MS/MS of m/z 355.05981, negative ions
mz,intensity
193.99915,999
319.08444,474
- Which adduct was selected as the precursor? [M+Cl]-
- Elemental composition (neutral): C14H16ClF3N2O
- Annotation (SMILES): O=C(Nc1ccc(Cl)c(C(F)(F)F)c1)NC1CCCCC1
- Instrument: Orbitrap ID-X
- CE: 30% (normalized)
